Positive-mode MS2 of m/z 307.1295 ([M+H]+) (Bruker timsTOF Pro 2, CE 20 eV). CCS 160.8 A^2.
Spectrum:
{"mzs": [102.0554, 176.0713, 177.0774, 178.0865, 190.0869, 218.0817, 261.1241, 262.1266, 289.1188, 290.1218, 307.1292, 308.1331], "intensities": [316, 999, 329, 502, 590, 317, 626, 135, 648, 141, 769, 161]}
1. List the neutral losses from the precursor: H2O (water) to 289.1188, CH2O2 (formic acid (or H2O + CO)) to 261.1241
2. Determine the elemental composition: C15H18N2O5
3. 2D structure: C1CCC(=O)N1c1ccc(OCC(=O)N(C)CC(=O)O)cc1
